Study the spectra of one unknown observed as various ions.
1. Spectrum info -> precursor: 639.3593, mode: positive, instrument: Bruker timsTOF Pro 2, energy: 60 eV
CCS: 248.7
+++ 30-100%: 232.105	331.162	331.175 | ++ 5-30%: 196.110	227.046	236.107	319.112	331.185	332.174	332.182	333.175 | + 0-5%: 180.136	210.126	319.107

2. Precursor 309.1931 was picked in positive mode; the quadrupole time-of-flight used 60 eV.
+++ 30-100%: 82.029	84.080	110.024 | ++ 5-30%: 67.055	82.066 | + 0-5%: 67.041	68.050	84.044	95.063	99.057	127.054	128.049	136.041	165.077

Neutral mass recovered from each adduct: 308.1850 from 639.3593 as [2M+Na]+; 308.1858 from 309.1931 as [M+H]+.
{"formula": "C15H24N4O3", "fragments": "from the [M+H]+ precursor, 110.024 C5H4NO2+, 84.080 C5H10N+, 82.066 C5H8N+, 82.029 C4H4NO+, 67.055 C5H7+", "smiles": "CC(C)(C)NC(=O)N1CCC(NC(=O)c2cc(C)no2)CC1"}
